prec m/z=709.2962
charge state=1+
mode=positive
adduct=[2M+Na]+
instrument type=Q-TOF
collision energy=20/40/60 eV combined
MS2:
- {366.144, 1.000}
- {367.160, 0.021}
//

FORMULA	C18H21N3O4
FRAGMENTS	366.144 C18H21N3NaO4+
